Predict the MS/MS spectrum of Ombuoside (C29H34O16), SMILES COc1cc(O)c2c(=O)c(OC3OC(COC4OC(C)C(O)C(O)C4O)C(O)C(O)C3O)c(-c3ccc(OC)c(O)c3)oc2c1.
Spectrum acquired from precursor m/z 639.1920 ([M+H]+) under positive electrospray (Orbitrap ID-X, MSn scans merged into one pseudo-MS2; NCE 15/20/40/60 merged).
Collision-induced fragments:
Ion m/z  Relative  annotation
493.1335  45  C23H25O12+
331.0809  999  C17H15O7+
316.0576  253  C16H12O7+
299.0550  30  C16H11O6+
288.0629  59  C15H12O6+
287.0551  27  C15H11O6+
260.0678  21
259.0600  57
245.0444  27  C13H9O5+
243.0651  37
242.0573  35
231.0652  57
217.0496  30
167.0338  247  C8H7O4+
140.0467  30  C7H8O3+
129.0541  30  C6H9O3+
93.0334  24  C6H5O+
92.0256  36  C6H4O+
85.0281  68  C4H5O2+
71.0489  59  C4H7O+
